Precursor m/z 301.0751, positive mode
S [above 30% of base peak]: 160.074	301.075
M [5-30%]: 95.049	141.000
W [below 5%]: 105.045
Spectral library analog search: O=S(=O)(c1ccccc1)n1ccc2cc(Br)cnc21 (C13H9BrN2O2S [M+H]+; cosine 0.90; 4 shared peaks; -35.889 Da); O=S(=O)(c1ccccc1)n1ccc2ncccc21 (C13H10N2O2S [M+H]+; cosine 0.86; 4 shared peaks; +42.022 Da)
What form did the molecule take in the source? [M+H]+
Formula: C14H12N4O2S
What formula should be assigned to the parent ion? C14H13N4O2S+
Enter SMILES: Nc1nc(-c2ccccc2)nn1S(=O)(=O)c1ccccc1
Best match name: 3-phenyl-1-(phenylsulfonyl)-1H-1,2,4-triazol-5-amine
Instrument: Orbitrap ID-X
Energy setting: NCE 20%
